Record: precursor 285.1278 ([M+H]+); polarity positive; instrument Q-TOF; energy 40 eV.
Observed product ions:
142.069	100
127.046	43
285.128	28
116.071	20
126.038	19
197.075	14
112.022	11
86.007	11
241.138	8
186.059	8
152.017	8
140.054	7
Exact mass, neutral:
284.1195
Give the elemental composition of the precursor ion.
C13H21N2O3S+
MS2 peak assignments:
241.138 C12H21N2OS+, 197.075 C9H13N2OS+, 152.017 C7H6NOS+, 142.069 C7H12NS+, 127.046 C6H9NS+, 126.038 C6H8NS+, 116.071 C5H10NO2+, 86.007 C3H4NS+
Calculated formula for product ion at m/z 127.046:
C6H9NS+
NEUTRAL_LOSSES:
CO2 (carbon dioxide) to 241.138
Formula:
C13H20N2O3S
How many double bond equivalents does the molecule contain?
5
Detected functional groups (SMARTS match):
carboxylic acid, amide, thiazole
Library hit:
2-[1-(4-tert-butyl-1,3-thiazol-5-yl)-N-propylformamido]acetic acid
SMILES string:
CCCN(CC(=O)O)C(=O)c1scnc1C(C)(C)C
